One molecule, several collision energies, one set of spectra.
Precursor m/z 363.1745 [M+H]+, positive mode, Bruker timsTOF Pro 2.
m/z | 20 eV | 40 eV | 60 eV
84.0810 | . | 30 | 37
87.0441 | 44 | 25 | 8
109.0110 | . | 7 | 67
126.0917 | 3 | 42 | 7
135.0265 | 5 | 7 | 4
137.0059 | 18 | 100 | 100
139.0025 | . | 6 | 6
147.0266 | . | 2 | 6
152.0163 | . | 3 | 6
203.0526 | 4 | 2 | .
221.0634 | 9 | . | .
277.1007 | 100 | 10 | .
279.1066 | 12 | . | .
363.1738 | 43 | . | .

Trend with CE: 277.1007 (C14H17N2O2S+) dominant early, 137.0059 (C7H5OS+) dominant late.
Base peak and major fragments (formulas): 277.1007 C14H17N2O2S+; 137.0059 C7H5OS+; 126.0917 C7H12NO+; 109.0110 C6H5S+; 84.0810 C5H10N+. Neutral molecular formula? C19H26N2O3S. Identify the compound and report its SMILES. CC(=O)N1CCC(NC(=O)c2ccccc2SCC2CCCO2)CC1.
